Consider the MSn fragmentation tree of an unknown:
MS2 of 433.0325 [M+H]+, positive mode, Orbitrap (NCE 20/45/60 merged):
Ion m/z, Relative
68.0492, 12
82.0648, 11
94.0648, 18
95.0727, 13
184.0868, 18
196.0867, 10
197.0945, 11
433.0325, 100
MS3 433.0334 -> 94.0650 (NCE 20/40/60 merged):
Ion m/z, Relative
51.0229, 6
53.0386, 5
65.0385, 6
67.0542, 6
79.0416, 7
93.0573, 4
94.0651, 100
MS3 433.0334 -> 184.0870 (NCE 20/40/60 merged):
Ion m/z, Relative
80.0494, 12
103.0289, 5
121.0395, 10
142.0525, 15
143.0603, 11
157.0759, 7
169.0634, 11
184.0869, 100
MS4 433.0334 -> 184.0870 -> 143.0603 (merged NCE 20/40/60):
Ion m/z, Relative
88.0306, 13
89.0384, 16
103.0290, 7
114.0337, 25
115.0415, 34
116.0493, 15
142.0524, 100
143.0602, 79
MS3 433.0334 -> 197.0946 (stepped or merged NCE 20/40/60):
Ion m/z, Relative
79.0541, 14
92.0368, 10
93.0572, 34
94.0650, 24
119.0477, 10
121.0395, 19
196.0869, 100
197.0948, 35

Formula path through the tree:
C18H18BrN4O2S+ -(C12H10BrN3O2S)-> C6H8N+
C18H18BrN4O2S+ -(C7H8BrNO2S)-> C11H10N3+ -(C2H3N)-> C9H7N2+
C18H18BrN4O2S+ -(C6H7BrNO2S)-> C12H11N3+
Formula	C18H17BrN4O2S
Smiles	N#Cc1ccc(N2CC3CN(S(=O)(=O)c4ccccc4Br)CC3C2)nc1
